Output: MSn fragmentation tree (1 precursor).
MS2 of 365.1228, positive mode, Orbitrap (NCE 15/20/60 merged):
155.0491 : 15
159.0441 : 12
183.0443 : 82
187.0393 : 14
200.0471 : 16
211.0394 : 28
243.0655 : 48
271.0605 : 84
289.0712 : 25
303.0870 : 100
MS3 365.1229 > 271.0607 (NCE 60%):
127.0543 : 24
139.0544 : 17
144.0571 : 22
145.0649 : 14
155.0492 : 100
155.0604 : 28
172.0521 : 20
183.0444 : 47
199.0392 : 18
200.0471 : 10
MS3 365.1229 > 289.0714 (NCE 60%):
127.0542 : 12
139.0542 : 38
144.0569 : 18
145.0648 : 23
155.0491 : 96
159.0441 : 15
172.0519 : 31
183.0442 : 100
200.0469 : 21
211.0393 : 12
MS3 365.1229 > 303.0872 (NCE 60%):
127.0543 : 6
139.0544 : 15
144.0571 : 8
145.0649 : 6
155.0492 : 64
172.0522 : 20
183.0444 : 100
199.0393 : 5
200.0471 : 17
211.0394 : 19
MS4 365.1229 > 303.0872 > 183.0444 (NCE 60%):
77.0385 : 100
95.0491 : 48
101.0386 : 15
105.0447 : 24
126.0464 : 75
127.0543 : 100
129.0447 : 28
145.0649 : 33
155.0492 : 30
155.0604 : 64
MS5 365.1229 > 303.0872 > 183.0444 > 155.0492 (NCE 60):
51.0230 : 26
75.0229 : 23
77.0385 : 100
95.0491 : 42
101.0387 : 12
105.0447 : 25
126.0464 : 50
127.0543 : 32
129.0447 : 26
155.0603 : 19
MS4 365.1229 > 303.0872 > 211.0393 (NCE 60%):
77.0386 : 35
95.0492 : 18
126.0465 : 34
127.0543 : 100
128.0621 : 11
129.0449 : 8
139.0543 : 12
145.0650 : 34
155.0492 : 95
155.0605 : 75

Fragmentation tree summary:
C18H21O8+ -(C3H10O3)-> C15H11O5+
C18H21O8+ -(C3H8O2)-> C15H13O6+
C18H21O8+ -(C2H6O2)-> C16H15O6+ -(C4H8O4)-> C12H7O2+ -(CO)-> C11H7O+
C18H21O8+ -(C2H6O2)-> C16H15O6+ -(C3H8O3)-> C13H7O3+
{"adduct": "[M+H]+", "formula": "C18H20O8", "class": "Indanes / Indanones", "smiles": "COC(=O)CC1CC2(C(=O)c3c(O)cccc3C2(O)C(=O)OC)C(C)O1"}
